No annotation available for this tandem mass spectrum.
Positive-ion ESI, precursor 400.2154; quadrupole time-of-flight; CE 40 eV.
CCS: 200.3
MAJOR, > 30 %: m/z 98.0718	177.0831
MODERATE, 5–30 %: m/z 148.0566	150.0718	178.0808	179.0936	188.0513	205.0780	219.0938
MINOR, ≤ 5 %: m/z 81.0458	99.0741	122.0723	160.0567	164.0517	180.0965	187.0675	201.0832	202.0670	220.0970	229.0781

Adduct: [M+H]+
Formula: C21H26FN5O2
Smiles: CC(=O)NC(Cc1c[nH]c2cc(F)ccc12)C(=O)Nc1cc(C)nn1C(C)(C)C
Name: N-(1-tert-butyl-3-methyl-1H-pyrazol-5-yl)-2-acetamido-3-(6-fluoro-1H-indol-3-yl)propanamide
